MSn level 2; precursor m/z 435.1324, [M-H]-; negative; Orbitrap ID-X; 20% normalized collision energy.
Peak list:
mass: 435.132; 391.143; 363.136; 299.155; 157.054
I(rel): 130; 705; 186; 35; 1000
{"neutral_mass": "436.1415", "formula": "C22H21ClN6O2", "fragments": "391.143 C21H20ClN6-; 363.136 C22H15N6-; 157.054 C7H10ClN2-", "neutral_losses": "CO2 (carbon dioxide) to 391.143", "class": "Benzene and substituted derivatives / Biphenyls and derivatives", "smiles": "CCCCc1nc(Cl)c(C(=O)O)n1Cc1ccc(-c2ccccc2-c2nn[nH]n2)cc1", "name": "Losartan carboxylic acid"}
